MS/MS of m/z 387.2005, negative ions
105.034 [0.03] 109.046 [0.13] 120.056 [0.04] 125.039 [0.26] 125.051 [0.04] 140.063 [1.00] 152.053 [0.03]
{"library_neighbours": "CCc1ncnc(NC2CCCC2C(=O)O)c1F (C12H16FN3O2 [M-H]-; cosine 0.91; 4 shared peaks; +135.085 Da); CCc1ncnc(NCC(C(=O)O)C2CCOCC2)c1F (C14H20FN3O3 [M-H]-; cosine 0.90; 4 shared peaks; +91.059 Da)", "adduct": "[M-H]-", "formula": "C21H26F2N4O", "groups": "amide; benzene ring; piperidine; pyrimidine; aryl fluoride", "smiles": "C(C)(NC(=O)c1ccc(F)c(C)c1)C1CCN(c2ncnc(CC)c2F)CC1", "instrument": "Bruker timsTOF Pro 2", "collision_energy": "60 eV", "ccs": "203.9"}
